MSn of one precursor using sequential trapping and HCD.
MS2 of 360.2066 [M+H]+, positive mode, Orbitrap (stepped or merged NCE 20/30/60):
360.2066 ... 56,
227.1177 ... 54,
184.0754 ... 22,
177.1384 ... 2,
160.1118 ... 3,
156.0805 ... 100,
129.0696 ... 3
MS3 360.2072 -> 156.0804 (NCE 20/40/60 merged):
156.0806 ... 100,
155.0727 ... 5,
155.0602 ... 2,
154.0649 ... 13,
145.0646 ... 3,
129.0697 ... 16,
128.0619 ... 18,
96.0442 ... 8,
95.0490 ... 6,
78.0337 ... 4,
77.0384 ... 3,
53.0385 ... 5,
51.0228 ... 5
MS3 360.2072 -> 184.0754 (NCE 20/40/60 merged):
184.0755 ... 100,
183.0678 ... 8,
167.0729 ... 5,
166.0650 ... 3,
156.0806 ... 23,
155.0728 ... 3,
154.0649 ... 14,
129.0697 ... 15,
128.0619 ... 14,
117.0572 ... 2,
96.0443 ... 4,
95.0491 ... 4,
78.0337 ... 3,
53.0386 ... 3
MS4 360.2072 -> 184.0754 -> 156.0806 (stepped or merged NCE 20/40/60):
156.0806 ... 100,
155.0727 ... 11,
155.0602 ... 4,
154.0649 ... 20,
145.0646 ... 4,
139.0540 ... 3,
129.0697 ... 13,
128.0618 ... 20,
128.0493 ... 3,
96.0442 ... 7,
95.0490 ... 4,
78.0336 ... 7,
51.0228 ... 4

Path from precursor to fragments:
C23H26N3O+ -(C12H16N2O)-> C11H10N+
C23H26N3O+ -(C11H16N2)-> C12H10NO+ -(CO)-> C11H10N+
What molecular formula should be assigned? C23H25N3O
SMILES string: c1ccccc1-n1cccc1CC(=O)NCCN1CCc2ccccc2C1
Which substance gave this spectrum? 2-(1-PHENYL-1H-PYRROL-2-YL)-N-[2-(1,2,3,4-TETRAHYDROISOQUINOLIN-2-YL)ETHYL]ACETAMIDE
